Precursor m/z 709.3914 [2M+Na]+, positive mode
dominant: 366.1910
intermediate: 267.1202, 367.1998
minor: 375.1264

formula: C18H25N5O2
precursor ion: C36H50N10NaO4+
fragments: 366.1910 C18H25N5NaO2+
instrument: Bruker timsTOF Pro 2
collision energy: 40 eV
ccs: 269.6
